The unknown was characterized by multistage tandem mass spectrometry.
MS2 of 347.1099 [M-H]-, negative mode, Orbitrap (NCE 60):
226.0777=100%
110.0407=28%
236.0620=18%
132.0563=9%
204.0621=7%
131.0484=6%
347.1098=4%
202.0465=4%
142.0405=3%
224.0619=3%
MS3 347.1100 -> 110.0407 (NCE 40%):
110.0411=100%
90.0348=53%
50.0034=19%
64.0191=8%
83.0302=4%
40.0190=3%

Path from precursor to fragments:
C20H13F2N4- -(C14H8FN3)-> C6H5FN-
1. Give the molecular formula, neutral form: C20H14F2N4
2. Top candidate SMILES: Fc1ccc(Nc2nc3ccccc3nc2Nc2ccc(F)cc2)cc1
